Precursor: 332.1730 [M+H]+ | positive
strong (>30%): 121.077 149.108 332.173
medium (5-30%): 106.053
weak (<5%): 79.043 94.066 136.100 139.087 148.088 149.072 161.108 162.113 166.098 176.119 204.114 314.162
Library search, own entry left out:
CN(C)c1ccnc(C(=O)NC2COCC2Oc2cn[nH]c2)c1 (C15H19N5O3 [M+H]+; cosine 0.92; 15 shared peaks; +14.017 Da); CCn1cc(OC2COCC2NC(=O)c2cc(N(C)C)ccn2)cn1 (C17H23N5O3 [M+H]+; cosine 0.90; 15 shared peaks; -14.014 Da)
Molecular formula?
C16H21N5O3
Total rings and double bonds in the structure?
9
Structural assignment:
CN(C)c1ccnc(C(=O)NC2COCC2Oc2cnn(C)c2)c1
Instrument:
Bruker timsTOF Pro 2
Which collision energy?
stepped 20/40/60 eV
CCS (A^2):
177.8
